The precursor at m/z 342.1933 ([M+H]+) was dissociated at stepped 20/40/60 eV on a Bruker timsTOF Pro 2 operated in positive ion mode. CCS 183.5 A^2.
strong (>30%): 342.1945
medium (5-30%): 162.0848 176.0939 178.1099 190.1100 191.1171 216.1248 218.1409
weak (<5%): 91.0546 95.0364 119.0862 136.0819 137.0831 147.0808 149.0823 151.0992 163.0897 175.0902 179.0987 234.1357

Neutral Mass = 341.1852
Precursor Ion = C18H24N5O2+
Fragments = 218.1409 C11H16N5+; 216.1248 C11H14N5+; 190.1100 C9H12N5+; 178.1099 C8H12N5+; 176.0939 C8H10N5+; 149.0823 C7H9N4+; 91.0546 C7H7+
Formula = C18H23N5O2
Rdbe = 10
Smiles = n12ncnc1nc(C(C)C)cc2NCC(O)COc1cccc(C)c1
